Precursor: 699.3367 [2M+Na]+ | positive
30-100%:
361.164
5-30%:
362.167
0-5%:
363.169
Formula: C19H22N4O2
Instrument: Bruker timsTOF Pro 2
Collision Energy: stepped 20/40/60 eV
Ccs: 253.9
